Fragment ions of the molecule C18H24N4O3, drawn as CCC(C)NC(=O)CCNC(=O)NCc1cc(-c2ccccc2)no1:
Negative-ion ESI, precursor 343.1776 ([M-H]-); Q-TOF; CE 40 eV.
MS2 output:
173.070 8
155.060 13
143.121 8
126.090 20
114.092 100
113.035 8
CCS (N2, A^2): 187.9
